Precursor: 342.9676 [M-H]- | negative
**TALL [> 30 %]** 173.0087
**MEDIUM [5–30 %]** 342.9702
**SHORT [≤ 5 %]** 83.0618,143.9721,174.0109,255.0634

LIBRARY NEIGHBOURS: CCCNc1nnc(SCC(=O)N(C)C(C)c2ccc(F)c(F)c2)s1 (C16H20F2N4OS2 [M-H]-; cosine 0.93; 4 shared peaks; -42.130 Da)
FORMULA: C11H13BrN4S2
PRECURSOR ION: C11H12BrN4S2-
FRAGMENTS: 173.0087 C5H7N3S2-
NAME: 5-{[(5-bromopyridin-2-yl)methyl]sulfanyl}-N-propyl-1,3,4-thiadiazol-2-amine
SMILES: CCCNc1nnc(SCc2ccc(Br)cn2)s1
INSTRUMENT: Bruker timsTOF Pro 2
COLLISION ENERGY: 20 eV
CCS: 171.5
